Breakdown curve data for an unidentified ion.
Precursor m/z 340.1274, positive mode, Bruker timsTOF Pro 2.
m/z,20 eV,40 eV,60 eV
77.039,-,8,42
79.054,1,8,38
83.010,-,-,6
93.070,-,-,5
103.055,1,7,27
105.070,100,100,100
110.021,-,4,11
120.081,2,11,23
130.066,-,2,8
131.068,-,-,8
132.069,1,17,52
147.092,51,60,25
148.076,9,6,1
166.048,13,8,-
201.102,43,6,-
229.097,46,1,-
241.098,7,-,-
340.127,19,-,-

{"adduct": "[M+H]+", "fragments": "229.097 C13H13N2O2+, 201.102 C12H13N2O+, 166.048 C6H7F3NO+, 147.092 C9H11N2+, 110.021 C3H3F3N+, 105.070 C8H9+, 103.055 C8H7+, 79.054 C6H7+", "formula": "C16H16F3N3O2", "smiles": "FC(F)(F)CN1CC(c2nc(Cc3ccc(C)cc3)no2)CC1=O"}
